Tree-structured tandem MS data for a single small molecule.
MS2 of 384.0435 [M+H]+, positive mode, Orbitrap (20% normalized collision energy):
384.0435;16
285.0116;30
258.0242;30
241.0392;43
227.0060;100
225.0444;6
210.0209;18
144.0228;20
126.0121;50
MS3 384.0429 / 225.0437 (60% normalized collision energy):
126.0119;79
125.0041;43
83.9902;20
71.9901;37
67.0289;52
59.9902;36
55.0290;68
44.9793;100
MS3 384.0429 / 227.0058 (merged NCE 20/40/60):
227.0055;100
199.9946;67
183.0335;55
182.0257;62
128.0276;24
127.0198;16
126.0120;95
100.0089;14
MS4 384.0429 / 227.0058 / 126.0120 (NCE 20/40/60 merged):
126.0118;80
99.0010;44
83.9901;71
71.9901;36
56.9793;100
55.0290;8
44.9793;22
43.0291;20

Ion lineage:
C13H14N5O5S2+, minus C5H5NO3S gives C8H9N4O2S+
C13H14N5O5S2+, minus C6H7NO4 gives C7H7N4OS2+, minus C3H3NOS gives C4H4N3S+
formula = C13H13N5O5S2
class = Beta lactams
name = ceftizoxime
smiles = C1=C(C(=O)O)N2C(=O)C(NC(=O)C(=NOC)c3csc(N)n3)C2SC1
